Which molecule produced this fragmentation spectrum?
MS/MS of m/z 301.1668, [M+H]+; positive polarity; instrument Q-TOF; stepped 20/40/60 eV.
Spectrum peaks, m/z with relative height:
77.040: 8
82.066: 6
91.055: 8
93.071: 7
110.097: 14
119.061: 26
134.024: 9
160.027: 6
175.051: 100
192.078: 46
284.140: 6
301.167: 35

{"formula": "C16H20N4O2", "smiles": "Cn1cc(-c2ccoc2C(=O)NC2CC(N)C23CCC3)cn1"}
